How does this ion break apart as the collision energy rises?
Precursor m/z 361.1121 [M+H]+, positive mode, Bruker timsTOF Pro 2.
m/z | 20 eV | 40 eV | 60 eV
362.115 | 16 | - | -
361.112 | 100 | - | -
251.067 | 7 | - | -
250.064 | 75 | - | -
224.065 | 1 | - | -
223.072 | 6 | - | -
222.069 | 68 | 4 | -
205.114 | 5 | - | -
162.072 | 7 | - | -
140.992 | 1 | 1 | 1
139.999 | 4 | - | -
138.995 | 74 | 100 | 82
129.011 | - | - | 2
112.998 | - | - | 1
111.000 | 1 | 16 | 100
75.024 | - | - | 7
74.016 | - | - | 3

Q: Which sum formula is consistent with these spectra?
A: C19H18ClFN2O2
Q: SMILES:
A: O=C(Nc1ccc(F)cc1)C1CCN(C(=O)c2ccc(Cl)cc2)CC1
